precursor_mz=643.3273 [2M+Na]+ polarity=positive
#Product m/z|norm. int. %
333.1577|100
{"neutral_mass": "310.1681", "formula": "C19H22N2O2", "instrument": "Bruker timsTOF Pro 2", "collision_energy": "40 eV", "ccs": "250.0"}
